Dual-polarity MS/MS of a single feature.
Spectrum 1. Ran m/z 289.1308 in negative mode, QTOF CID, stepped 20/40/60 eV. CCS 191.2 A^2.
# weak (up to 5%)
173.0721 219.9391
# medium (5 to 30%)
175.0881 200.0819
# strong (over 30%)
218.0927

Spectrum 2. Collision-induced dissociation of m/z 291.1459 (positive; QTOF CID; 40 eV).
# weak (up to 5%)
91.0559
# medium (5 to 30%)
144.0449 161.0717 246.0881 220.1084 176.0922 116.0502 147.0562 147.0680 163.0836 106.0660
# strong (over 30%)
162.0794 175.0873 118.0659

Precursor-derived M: 290.1381 from 289.1308 as [M-H]-, 290.1386 from 291.1459 as [M+H]+.
Formula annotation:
C14H18N4O3
Formula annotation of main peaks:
from the [M-H]- precursor, 218.0927 C11H12N3O2-, 200.0819 C11H10N3O-, 175.0881 C10H11N2O-, 173.0721 C10H9N2O-
Any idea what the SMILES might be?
CCNC(=O)NC(=O)CNc1cccc2c1CN(C)C2=O
What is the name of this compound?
3-ethyl-1-{2-[(2-methyl-1-oxo-2,3-dihydro-1H-isoindol-4-yl)amino]acetyl}urea
